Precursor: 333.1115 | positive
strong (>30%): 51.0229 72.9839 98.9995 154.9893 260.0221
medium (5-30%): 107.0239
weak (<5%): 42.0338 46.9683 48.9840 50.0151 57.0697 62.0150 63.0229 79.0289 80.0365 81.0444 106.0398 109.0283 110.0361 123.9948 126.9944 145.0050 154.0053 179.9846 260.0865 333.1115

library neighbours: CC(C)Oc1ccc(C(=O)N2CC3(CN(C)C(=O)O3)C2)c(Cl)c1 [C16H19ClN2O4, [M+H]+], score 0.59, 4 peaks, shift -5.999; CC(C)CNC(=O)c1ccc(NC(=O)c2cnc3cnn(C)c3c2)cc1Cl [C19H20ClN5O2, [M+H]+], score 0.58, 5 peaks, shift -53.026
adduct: [M+H]+
formula: C16H17ClN4O2
fragments: 260.0221 C12H7ClN3O2+, 107.0239 C5H3N2O+, 106.0398 C5H4N3+
diagnostic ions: 57.0697 = butyl cation
smiles: CC(C)CNC(=O)c1ccc(NC(=O)c2ccnnc2)cc1Cl
instrument: Orbitrap ID-X, MSn scans merged into one pseudo-MS2
collision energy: stepped or merged NCE 20/30/40/60
